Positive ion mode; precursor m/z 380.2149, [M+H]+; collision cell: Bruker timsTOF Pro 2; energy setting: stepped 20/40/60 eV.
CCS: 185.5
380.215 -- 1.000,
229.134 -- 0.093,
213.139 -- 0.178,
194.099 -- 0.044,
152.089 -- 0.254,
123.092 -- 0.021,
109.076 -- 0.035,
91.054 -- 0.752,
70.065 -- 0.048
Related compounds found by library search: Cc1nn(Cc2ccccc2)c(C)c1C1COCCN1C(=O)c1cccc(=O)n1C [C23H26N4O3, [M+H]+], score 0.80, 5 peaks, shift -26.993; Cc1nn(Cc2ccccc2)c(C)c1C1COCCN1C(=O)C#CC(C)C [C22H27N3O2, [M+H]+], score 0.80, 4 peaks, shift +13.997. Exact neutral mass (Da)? 379.2071. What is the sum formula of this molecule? C20H27F2N3O2. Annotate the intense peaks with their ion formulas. 229.134 C14H17N2O+, 213.139 C14H17N2+, 152.089 C6H12F2NO+, 91.054 C7H7+, 70.065 C4H8N+. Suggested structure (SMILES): C(COCC(F)F)N1CCOCC1c1c(C)nn(Cc2ccccc2)c1C.
